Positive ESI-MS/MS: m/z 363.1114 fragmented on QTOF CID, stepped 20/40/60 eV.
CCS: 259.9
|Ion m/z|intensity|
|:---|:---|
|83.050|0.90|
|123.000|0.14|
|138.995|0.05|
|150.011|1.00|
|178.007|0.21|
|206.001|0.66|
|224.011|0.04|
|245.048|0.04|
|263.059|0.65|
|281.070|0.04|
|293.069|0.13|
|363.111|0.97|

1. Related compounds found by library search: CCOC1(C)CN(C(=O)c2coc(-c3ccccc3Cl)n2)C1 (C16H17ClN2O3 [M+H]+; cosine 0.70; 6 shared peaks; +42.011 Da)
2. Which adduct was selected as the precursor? [M+H]+
3. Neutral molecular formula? C18H19ClN2O4
4. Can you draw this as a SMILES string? N1(C(=O)c2coc(-c3ccccc3Cl)n2)CC(C)OC2(CCOC2)C1
